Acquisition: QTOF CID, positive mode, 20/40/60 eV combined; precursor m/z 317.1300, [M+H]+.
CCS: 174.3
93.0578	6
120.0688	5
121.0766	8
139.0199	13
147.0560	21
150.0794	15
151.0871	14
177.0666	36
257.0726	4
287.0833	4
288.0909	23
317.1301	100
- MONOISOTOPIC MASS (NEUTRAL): 316.1223
- Empirical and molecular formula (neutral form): C17H17FN2O3
- Assign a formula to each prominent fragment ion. 288.0909 C15H13FN2O3+; 151.0871 C8H11N2O+; 139.0199 C7H4FO2+
- Substructure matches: amide, benzene ring, pyridine, aryl fluoride
- Structure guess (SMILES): CCOc1c(F)cccc1C(=O)Nc1cnc2c(c1)COCC2
